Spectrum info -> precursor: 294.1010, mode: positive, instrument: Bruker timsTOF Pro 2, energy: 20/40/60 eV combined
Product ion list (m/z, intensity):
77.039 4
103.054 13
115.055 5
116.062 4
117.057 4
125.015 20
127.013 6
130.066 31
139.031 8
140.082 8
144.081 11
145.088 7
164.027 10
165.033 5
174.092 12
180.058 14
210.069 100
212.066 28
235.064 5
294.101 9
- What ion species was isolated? [M+H]+
- Composition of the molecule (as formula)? C14H16ClN3O2
- Which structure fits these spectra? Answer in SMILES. Cc1nnc(CN2CCOC(c3ccc(Cl)cc3)C2)o1
